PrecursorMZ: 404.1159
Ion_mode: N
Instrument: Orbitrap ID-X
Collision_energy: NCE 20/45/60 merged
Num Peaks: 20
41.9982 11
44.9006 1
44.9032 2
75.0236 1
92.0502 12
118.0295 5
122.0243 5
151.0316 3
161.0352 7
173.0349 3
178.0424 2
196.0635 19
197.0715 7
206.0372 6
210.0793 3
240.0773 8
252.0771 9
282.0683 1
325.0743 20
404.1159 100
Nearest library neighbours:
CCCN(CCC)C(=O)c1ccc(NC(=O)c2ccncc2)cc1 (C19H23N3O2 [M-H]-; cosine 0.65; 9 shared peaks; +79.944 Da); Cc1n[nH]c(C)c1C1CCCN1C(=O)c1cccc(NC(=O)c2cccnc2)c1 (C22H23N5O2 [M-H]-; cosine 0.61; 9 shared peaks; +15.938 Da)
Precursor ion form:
[M-H]-
Formula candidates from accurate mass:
C18H20ClF4N3O (+0.2 ppm), C23H20ClN3O2 (-3.0 ppm), C10H19ClF3N9O3 (-4.9 ppm); 75 CHNOPSFCl formulas within 5 ppm
Formula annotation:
C23H20ClN3O2
Fragmentation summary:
325.0743 C18H14ClN2O2-; 92.0502 C6H6N-; 41.9982 CNO-
Canonical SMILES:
O=C(NCC1(c2ccc(Cl)cc2)CC1)c1ccc(NC(=O)c2ccncc2)cc1
